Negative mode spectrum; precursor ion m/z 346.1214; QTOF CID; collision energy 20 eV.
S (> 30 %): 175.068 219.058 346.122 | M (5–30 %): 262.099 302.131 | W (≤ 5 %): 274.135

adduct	[M-H]-
neutral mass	347.1281
precursor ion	C17H17FN3O4-
fragments	302.131 C16H17FN3O2-; 274.135 C15H17FN3O-; 262.099 C13H13FN3O2-; 175.068 C10H8FN2-
neutral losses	CO2 (carbon dioxide) to 302.131
formula	C17H18FN3O4
rdbe	10
groups	carboxylic acid; amide; benzene ring; morpholine; aryl fluoride
name	2-[4-(7-fluoro-2,3-dimethylquinoxaline-5-carbonyl)morpholin-2-yl]acetic acid
smiles	Cc1nc2cc(F)cc(C(=O)N3CCOC(CC(=O)O)C3)c2nc1C
